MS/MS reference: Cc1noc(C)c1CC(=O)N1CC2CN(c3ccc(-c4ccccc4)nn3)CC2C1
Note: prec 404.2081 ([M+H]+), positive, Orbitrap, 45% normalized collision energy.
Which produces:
BIG PEAKS [above 30% of base peak]: m/z 404.2074 [C23H26N5O2+],267.1602 [C16H19N4+]
MID-SIZE PEAKS [5-30%]: m/z 222.1025 [C14H12N3+],157.0758 [C10H9N2+],138.0548 [C7H8NO2+],110.0599 [C6H8NO+]
SMALL PEAKS [below 5%]: m/z 363.1809,335.1868,293.1399 [C17H17N4O+],265.1447 [C16H17N4+],236.1178 [C15H14N3+],224.1182 [C14H14N3+],200.1181 [C12H14N3+],198.1025 [C12H12N3+],184.0867 [C11H10N3+],172.0869 [C10H10N3+],159.0914 [C10H11N2+],97.0283,82.0650 [C5H8N+],44.0495 [C2H6N+]
